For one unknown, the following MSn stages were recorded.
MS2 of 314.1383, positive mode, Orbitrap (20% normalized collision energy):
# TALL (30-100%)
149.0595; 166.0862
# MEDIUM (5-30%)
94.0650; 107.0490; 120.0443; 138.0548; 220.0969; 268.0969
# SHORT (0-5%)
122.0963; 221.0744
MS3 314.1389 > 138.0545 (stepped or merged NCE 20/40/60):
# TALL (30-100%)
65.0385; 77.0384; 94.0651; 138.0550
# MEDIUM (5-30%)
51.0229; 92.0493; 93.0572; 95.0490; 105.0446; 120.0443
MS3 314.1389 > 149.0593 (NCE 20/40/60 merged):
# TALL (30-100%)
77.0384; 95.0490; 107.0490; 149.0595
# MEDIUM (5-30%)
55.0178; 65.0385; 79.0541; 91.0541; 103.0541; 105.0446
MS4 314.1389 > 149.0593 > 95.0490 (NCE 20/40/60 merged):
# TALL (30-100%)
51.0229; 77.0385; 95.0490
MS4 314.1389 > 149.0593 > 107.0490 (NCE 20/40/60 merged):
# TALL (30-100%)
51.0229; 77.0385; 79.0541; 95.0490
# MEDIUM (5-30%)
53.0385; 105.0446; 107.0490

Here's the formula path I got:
C18H20NO4+ -(C11H12O2)-> C7H8NO2+
C18H20NO4+ -(C9H11NO2)-> C9H9O2+ -(C3H2O)-> C6H7O+
C18H20NO4+ -(C9H11NO2)-> C9H9O2+ -(C2H2O)-> C7H7O+
Give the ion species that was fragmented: [M+H]+. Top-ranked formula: C18H19NO4. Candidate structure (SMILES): c1c(NC(=O)CCOc2ccccc2)cccc1C(=O)OCC.
